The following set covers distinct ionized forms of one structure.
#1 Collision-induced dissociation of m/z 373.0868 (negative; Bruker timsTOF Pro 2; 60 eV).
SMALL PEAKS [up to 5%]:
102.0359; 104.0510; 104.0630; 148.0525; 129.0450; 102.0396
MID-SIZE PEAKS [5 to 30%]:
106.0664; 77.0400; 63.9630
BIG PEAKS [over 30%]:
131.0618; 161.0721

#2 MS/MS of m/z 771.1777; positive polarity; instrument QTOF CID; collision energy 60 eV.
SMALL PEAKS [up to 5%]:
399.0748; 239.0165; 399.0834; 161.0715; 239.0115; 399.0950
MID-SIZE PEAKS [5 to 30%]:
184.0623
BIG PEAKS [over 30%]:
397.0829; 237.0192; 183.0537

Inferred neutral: 374.0941 from 373.0868 as [M-H]-, 374.0942 from 771.1777 as [2M+Na]+
{"formula": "C18H18N2O5S", "fragments": "from the [M-H]- precursor, 161.0721 C9H9N2O-, 131.0618 C8H7N2-, 106.0664 C7H8N-, 77.0400 C6H5-, 63.9630 O2S-", "smiles": "Cc1cc(C(=O)O)cc(S(=O)(=O)N2CC(=O)N(C)c3ccccc32)c1C", "name": "3,4-dimethyl-5-[(4-methyl-3-oxo-1,2,3,4-tetrahydroquinoxalin-1-yl)sulfonyl]benzoic acid"}
